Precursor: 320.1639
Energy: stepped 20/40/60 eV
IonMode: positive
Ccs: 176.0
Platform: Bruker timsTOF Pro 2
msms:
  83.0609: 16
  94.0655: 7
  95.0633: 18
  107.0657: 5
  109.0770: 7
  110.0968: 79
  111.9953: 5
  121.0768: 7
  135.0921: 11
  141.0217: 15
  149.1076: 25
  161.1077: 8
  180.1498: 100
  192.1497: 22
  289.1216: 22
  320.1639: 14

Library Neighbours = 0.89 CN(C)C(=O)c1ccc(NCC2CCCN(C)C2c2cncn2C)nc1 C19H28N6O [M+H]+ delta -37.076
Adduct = [M+H]+
Candidate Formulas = C16H22ClN5 (+0.8 ppm), C14H26NO5P (+5.5 ppm), C11H24F3N3O2S (+7.8 ppm); 32 CHNOPSFCl formulas within 10 ppm
Formula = C16H22ClN5
Smiles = Clc1ccc(NCC2CCCN(C)C2c2cncn2C)nc1
Name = 5-chloro-N-{[(2R,3S)-1-methyl-2-(1-methyl-1H-imidazol-5-yl)piperidin-3-yl]methyl}pyridin-2-amine
